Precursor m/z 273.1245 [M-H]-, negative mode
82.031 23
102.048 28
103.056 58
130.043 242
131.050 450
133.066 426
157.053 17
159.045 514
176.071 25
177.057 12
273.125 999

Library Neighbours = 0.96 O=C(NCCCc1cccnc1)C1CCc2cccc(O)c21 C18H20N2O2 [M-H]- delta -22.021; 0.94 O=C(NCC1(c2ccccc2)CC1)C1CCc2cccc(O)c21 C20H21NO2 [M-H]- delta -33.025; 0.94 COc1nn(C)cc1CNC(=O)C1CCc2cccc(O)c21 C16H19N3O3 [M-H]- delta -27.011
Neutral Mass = 274.1317
Formula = C15H18N2O3
Smiles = NC(=O)CC1CN(C(=O)C2CCc3cccc(O)c32)C1
Instrument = Bruker timsTOF Pro 2
Collision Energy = 20/40/60 eV combined
Ccs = 163.1
